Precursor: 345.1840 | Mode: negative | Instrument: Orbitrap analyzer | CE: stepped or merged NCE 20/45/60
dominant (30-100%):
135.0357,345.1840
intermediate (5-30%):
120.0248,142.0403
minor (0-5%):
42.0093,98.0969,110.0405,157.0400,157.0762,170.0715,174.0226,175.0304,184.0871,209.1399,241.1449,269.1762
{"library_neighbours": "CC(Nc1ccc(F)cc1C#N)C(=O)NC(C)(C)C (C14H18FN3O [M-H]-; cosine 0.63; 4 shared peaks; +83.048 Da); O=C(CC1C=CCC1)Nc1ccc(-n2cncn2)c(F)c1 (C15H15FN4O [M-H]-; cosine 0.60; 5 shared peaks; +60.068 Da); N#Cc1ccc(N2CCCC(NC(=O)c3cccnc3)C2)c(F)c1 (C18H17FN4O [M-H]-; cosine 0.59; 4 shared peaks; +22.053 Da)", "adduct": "[M-H]-", "candidate_formulas": "C9H27FN8O3S (+0.6 ppm), C13H28F2N2O6 (-0.8 ppm), C17H23FN6O (-1.3 ppm); 18 CHNOPSFCl formulas within 5 ppm", "formula": "C17H23FN6O", "rdbe": "9", "groups": "amide; tertiary amine; aniline nitrogen; benzene ring; piperazine; aryl fluoride", "smiles": "CC(C)CN1CCN(C(=O)c2n[nH]nc2Nc2ccccc2F)CC1"}
